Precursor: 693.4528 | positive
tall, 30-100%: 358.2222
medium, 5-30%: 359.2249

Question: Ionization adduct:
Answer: [2M+Na]+
Question: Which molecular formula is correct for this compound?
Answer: C17H29N5O2
Question: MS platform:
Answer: Bruker timsTOF Pro 2
Question: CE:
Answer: 40 eV
Question: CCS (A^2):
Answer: 258.4
